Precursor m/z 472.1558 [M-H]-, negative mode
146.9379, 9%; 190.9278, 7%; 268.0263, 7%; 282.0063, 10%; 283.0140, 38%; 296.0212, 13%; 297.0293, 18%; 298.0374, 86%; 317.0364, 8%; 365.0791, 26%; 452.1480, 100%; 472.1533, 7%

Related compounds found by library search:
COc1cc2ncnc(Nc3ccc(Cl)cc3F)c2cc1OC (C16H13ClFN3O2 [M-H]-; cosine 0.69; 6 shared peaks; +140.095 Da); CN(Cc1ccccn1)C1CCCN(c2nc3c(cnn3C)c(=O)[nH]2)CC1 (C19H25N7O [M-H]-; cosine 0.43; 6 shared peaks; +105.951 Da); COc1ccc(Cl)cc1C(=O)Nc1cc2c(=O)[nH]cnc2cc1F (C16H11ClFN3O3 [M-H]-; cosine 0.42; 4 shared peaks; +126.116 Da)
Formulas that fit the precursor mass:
C23H25ClFN5O3 (+0.2 ppm), C21H29F2N3O3S2 (+2.6 ppm), C14H32N7O5PS2 (-2.8 ppm), C21H24FN7O3S (-3.1 ppm), C23H34Cl2NO3P (-4.8 ppm); 133 CHNOPSFCl formulas within 5 ppm
Formula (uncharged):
C23H25ClFN5O3
Which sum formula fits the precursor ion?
C23H24ClFN5O3-
Major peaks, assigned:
452.1480 C23H23ClN5O3-, 282.0063 C14H5ClN3O2-
Chemical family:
Amino acids, peptides, and analogues
Structure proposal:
CNC(=O)CN1CCC(Oc2cc3c(Nc4cccc(Cl)c4F)ncnc3cc2OC)CC1
Identify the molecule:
Sapitinib
Instrument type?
Orbitrap ID-X
Which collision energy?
NCE 30%
